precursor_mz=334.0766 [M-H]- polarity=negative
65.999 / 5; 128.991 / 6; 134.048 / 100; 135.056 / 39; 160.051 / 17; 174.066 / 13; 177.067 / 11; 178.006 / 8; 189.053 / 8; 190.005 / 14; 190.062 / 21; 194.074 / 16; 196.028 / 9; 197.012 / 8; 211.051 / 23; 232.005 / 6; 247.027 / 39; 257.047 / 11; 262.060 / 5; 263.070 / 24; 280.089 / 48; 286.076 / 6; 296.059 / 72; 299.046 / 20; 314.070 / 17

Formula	C16H15ClFN3O2
Groups	amide, benzene ring, pyrimidine, aryl fluoride, aryl chloride
Smiles	CN(Cc1c(F)cccc1Cl)C(=O)c1cc(=O)[nH]c(C2CC2)n1
Name	N-[(2-chloro-6-fluorophenyl)methyl]-2-cyclopropyl-N-methyl-6-oxo-1,6-dihydropyrimidine-4-carboxamide
Instrument	Bruker timsTOF Pro 2
Collision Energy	40 eV
Ccs	180.0
